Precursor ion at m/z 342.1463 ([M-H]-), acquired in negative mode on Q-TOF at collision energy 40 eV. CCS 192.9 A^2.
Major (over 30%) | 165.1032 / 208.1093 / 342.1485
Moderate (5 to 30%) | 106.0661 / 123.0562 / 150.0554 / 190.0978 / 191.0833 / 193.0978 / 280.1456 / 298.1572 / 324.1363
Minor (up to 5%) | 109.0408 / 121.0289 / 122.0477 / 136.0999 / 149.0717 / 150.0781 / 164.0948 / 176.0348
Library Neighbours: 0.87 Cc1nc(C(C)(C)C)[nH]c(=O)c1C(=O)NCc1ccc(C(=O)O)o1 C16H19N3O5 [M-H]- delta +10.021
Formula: C18H21N3O4
Fragments: 324.1363 C18H18N3O3-; 298.1572 C17H20N3O2-; 280.1456 C17H18N3O-; 208.1093 C10H14N3O2-; 165.1032 C9H13N2O-
Smiles: Cc1nc(C(C)(C)C)[nH]c(=O)c1C(=O)NCc1ccc(C(=O)O)cc1
